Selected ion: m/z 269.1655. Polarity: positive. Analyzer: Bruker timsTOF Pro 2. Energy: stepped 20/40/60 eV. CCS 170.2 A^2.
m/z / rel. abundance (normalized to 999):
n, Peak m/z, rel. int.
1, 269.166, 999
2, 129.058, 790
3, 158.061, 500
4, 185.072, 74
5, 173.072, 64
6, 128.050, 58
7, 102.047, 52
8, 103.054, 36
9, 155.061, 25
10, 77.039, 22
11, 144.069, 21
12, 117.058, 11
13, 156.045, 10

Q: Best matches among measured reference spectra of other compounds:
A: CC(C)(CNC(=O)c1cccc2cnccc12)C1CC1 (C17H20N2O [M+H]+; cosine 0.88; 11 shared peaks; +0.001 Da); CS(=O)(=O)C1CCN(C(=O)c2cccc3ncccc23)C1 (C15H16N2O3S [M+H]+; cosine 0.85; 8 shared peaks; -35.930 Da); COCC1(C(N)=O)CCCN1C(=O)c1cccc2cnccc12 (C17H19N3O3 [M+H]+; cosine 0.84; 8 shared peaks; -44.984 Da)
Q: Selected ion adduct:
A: [M+H]+
Q: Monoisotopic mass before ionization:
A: 268.1576
Q: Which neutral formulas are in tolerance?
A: C17H20N2O (+2.5 ppm), C7H18F2N8O (+4.0 ppm), C9H24N4O3S (+4.9 ppm), C12H20F4N2 (+7.3 ppm); 13 CHNOPSFCl formulas within 10 ppm
Q: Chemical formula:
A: C17H20N2O
Q: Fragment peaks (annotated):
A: 185.072 C11H9N2O+; 158.061 C10H8NO+; 129.058 C9H7N+
Q: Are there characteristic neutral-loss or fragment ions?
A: 77.039 = phenyl
Q: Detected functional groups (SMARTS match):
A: amide, benzene ring, pyridine
Q: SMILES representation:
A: CC(C)(CNC(=O)c1cccc2ncccc12)C1CC1
Q: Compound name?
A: N-(2-cyclopropyl-2-methylpropyl)quinoline-5-carboxamide
